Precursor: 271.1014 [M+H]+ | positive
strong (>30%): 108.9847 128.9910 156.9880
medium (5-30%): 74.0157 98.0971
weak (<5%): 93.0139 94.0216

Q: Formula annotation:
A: C13H16ClFN2O
Q: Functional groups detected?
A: amide, secondary amine, benzene ring, pyrrolidine, aryl fluoride, aryl chloride
Q: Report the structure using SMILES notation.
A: O=C(NCCC1CCNC1)c1ccc(Cl)cc1F
Q: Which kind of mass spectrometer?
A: Bruker timsTOF Pro 2
Q: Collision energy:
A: 60 eV
Q: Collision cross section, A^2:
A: 161.6
